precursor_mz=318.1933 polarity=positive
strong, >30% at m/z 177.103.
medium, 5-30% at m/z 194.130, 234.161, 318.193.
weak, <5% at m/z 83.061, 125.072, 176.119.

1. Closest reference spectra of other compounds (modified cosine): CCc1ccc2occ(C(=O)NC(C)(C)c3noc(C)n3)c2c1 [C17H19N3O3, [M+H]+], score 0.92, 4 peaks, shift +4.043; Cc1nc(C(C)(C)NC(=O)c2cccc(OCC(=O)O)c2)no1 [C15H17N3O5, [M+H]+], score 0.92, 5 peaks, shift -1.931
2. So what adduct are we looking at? [M+H]+
3. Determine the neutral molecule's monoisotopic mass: 317.1852
4. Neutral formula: C16H23N5O2
5. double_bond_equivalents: 8
6. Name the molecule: 3-cyclohexyl-N-[2-(5-methyl-1,2,4-oxadiazol-3-yl)propan-2-yl]-1H-pyrazole-5-carboxamide
7. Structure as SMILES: Cc1nc(C(C)(C)NC(=O)c2cc(C3CCCCC3)[nH]n2)no1
8. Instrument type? Bruker timsTOF Pro 2
9. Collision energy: 20/40/60 eV combined
10. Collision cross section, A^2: 182.8
